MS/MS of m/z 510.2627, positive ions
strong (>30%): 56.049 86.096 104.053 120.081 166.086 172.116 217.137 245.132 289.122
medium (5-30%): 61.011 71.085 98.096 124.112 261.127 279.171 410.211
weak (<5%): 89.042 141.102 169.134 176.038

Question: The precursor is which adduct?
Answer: [M+H]+
Question: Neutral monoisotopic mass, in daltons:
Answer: 509.2560
Question: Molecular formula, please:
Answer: C25H39N3O6S
Question: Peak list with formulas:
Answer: 245.132 C11H21N2O2S+, 217.137 C10H21N2OS+, 120.081 C8H10N+, 104.053 C4H10NS+, 86.096 C5H12N+
Question: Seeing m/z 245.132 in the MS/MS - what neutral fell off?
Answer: C14H19NO4
Question: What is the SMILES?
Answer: CSCCC(NC(=O)OC(C)(C)C)C(=O)NC(CC(C)C)C(=O)NC(Cc1ccccc1)C(=O)O
Question: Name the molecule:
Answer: Boc-Met-Leu-Phe-OH
Question: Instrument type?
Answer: Orbitrap ID-X
Question: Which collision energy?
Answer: NCE 15/20/60 merged
